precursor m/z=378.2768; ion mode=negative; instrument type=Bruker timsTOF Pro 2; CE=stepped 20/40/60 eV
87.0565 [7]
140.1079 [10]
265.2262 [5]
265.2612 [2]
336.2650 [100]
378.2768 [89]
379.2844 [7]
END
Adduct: [M-H]-
Neutral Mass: 379.2835
Precursor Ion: C21H36N3O3-
Fragments: 336.2650 C19H34N3O2-; 265.2262 C16H29N2O-; 140.1079 C8H14NO-; 87.0565 C3H7N2O-
Neutral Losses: C2H2O (ketene) to 336.2650
Formula: C21H37N3O3
Rdbe: 5
Groups: amide
Smiles: CC(=O)N(C)CC(=O)NCC1CCC(CNC(=O)C2CCC(C)CC2)CC1
